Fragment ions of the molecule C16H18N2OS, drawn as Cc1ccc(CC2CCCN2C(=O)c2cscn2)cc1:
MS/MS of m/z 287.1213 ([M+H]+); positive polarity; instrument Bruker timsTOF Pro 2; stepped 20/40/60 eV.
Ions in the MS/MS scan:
mz,Int.
77.039,0.066
79.055,0.060
83.991,0.135
103.055,0.048
105.070,0.584
111.986,1.000
129.012,0.151
129.070,0.041
131.086,0.063
141.012,0.279
159.117,0.414
287.122,0.209
CCS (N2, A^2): 162.1
